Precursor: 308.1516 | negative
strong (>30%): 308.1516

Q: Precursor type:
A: [M-H]-
Q: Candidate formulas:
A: C17H19N5O (-0.3 ppm), C13H24FNO6 (+0.4 ppm), C9H21ClFN9 (-1.2 ppm); 11 CHNOPSFCl formulas within 5 ppm
Q: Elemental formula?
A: C17H19N5O
Q: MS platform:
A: Orbitrap ID-X
Q: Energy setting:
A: 20% (normalized)
